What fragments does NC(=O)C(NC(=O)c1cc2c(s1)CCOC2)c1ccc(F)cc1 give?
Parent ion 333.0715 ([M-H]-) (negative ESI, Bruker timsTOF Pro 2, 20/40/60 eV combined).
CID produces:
m/e | relative abundance | annotation
109.0124 | 999 | 
122.0414 | 144 | C7H5FN-
139.0224 | 974 | C7H7OS-
150.0358 | 95 | C8H5FNO-
193.0400 | 42 | 
290.0665 | 750 | C15H13FNO2S-
333.0720 | 344 | C16H14FN2O3S-
